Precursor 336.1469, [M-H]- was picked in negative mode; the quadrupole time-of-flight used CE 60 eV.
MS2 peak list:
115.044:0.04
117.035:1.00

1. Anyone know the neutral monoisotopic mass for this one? 337.1539
2. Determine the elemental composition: C18H19N5O2
3. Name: 4-methyl-2-phenyl-N-({5H,6H,7H,8H-[1,2,4]triazolo[4,3-a]pyridin-3-yl}methyl)-1,3-oxazole-5-carboxamide
4. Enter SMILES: Cc1nc(-c2ccccc2)oc1C(=O)NCc1nnc2n1CCCC2
